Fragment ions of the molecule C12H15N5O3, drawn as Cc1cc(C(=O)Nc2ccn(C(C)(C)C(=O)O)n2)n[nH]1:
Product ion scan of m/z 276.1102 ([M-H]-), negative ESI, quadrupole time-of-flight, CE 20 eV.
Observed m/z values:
over 30%: 124.052 [C5H6N3O-] 190.073 [C8H8N5O-] 232.121 [C11H14N5O-]. 5 to 30%: 107.062 [C6H7N2-] 276.110 [C12H14N5O3-]. up to 5%: 81.046 [C4H5N2-] 108.020 [C4H2N3O-] 149.046.
CCS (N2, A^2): 169.1
